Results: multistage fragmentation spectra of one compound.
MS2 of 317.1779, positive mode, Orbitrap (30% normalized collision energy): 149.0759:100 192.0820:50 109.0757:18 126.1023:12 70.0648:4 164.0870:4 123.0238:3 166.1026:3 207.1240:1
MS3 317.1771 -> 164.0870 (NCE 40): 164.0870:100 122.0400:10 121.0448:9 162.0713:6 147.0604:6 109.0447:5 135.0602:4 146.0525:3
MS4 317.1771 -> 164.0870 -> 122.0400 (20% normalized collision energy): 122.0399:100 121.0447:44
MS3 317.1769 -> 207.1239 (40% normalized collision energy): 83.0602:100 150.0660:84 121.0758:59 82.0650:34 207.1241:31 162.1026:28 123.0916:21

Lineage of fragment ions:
C17H22FN4O+ -(C7H11N3O)-> C10H11FN+ -(C3H6)-> C7H5FN+
C17H22FN4O+ -(C7H7F)-> C10H15N4O+
Adduct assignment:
[M+H]+
Molecular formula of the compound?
C17H21FN4O
Tentative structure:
Cn1cc(CCNC(=O)N2CCCC2c2ccc(F)cc2)cn1
Which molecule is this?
2-(4-fluorophenyl)-N-[2-(1-methyl-1H-pyrazol-4-yl)ethyl]pyrrolidine-1-carboxamide
